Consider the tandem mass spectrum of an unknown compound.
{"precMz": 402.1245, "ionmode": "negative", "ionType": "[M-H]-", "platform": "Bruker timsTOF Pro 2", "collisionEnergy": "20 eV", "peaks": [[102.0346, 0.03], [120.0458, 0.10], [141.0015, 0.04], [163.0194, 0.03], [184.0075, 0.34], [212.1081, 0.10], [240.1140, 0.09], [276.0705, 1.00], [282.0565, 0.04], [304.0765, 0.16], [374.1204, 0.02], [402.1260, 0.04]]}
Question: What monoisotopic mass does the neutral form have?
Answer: 403.1314
Question: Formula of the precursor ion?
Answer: C18H20N5O4S-
Question: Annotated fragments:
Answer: 304.0765 C14H14N3O3S-; 282.0565 C11H12N3O4S-; 276.0705 C14H14NO3S-; 240.1140 C14H14N3O-; 212.1081 C14H14NO-; 184.0075 C7H6NO3S-; 141.0015 C6H5O2S-; 120.0458 C7H6NO-
Question: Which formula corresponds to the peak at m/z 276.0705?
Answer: C14H14NO3S-
Question: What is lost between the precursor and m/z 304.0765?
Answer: C4H6N2O
Question: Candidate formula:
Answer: C18H21N5O4S
Question: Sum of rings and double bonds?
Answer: 11
Question: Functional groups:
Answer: amide, lactam, sulfonamide, benzene ring, piperazine, alkyne
Question: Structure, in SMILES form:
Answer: C#CCCC1(CCNC(=O)c2cccc(S(=O)(=O)N3CCNC(=O)C3)c2)N=N1
Question: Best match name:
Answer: N-{2-[3-(but-3-yn-1-yl)-3H-diazirin-3-yl]ethyl}-3-[(3-oxopiperazin-1-yl)sulfonyl]benzamide
